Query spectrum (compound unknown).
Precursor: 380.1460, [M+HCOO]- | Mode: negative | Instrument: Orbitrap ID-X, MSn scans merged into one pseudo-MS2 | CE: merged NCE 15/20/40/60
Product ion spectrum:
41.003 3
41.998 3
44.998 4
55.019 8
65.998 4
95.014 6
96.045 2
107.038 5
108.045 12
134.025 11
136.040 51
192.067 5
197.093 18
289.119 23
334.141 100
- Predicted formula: C16H21N3O5
- Give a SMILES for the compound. C1CCN(C(C)C(=O)Nc2ccc3c(c2)OCO3)CC1(O)C(N)=O
